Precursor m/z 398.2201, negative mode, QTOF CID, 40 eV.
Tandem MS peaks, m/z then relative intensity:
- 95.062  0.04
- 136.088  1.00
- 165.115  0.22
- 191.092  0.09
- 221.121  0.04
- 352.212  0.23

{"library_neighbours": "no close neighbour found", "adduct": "[M+HCOO]-", "formula": "C20H27N5O", "precursor_ion": "C21H28N5O3-", "fragments": "352.212 C20H26N5O-, 191.092 C9H11N4O-, 165.115 C8H13N4-, 136.088 C7H10N3-, 95.062 C5H7N2-", "smiles": "O=C(NCc1nnc2n1CCCCC2)NCC1(c2ccccc2)CCC1"}
